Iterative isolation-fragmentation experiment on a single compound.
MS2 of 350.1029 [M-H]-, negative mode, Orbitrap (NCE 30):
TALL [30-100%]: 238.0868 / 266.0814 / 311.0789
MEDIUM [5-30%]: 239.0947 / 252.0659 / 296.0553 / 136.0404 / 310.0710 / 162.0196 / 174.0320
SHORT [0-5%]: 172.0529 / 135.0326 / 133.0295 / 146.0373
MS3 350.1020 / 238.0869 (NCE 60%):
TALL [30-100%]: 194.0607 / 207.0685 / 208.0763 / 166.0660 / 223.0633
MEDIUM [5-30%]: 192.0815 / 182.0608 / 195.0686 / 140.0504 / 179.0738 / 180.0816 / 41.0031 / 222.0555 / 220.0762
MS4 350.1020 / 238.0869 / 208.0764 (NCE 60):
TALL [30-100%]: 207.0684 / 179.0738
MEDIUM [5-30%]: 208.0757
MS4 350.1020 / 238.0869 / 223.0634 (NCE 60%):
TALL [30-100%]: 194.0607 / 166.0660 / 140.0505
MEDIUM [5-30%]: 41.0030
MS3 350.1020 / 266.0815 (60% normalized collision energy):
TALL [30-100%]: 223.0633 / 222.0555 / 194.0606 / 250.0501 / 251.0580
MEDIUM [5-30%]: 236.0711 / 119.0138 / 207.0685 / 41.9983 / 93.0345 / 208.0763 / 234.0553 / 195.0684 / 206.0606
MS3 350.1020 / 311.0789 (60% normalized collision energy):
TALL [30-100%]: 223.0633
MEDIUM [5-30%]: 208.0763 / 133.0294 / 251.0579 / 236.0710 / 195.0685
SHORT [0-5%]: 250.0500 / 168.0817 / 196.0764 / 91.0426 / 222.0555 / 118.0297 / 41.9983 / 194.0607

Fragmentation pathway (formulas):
C20H16NO5-, minus C5H4O3 gives C15H12NO2-, minus CH2O gives C14H10NO-
C20H16NO5-, minus C5H4O3 gives C15H12NO2-, minus CH3 gives C14H9NO2-
C20H16NO5-, minus C4H4O2 gives C16H12NO3-
C20H16NO5-, minus C3H3 gives C17H13NO5-
formula: C20H17NO5
smiles: C#CCOc1ccc(C=CC(=O)Nc2ccccc2C(=O)O)cc1OC
